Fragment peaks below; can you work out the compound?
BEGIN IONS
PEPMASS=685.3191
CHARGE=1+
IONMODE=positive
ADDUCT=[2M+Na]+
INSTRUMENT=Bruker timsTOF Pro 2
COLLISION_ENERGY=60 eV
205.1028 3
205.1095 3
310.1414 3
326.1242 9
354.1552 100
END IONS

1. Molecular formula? C16H21N5O3
2. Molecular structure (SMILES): c1ccnc(OCC)c1C(=O)N(C)CC1OCCC1c1ncn[nH]1
